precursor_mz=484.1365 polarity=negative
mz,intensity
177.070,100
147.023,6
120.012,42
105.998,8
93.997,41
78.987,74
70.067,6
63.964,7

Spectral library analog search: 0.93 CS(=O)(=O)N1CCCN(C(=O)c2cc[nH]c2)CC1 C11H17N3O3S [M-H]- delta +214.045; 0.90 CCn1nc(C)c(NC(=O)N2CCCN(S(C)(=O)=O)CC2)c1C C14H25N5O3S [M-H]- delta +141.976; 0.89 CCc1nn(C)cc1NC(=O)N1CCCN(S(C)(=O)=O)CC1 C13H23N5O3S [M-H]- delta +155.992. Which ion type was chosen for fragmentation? [M+HCOO]-. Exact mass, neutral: 439.1377. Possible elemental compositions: C15H27ClN5O6P (-1.0 ppm), C20H23F2N3O4S (+1.3 ppm), C13H27ClFN3O10 (+3.2 ppm), C17H21F4N3O6 (+3.8 ppm); 226 CHNOPSFCl formulas within 10 ppm. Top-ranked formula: C20H23F2N3O4S. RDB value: 10. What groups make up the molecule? sulfonamide; urea; benzene ring; aryl fluoride. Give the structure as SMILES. CS(=O)(=O)N1CCCN(C(=O)NCc2ccc(Oc3ccccc3F)c(F)c2)CC1. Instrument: Bruker timsTOF Pro 2. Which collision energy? 60 eV. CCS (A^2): 205.1.
